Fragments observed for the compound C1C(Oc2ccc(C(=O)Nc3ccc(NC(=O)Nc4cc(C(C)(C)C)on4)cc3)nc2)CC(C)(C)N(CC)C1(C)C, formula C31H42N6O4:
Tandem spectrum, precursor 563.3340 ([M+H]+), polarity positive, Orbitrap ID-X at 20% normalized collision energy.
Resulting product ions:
86.096 85 C5H12N+
112.112 21 C7H14N+
168.175 59 C11H22N+
396.167 3 C20H22N5O4+
397.260 4 C23H33N4O2+
563.334 100 C31H43N6O4+
